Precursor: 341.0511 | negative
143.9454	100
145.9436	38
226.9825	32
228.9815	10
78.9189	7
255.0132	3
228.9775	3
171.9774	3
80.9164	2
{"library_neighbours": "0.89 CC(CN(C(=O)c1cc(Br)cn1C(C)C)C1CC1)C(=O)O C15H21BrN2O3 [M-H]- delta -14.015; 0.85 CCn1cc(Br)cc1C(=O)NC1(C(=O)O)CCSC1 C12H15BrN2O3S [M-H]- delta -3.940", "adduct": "[M-H]-", "formula": "C14H19BrN2O3", "diagnostic_ions": "78.9189 = bromide", "smiles": "OC(=O)C(C)CN(C(=O)c1cc(Br)cn1CC)C1CC1", "instrument": "Bruker timsTOF Pro 2", "collision_energy": "40 eV", "ccs": "171.7"}
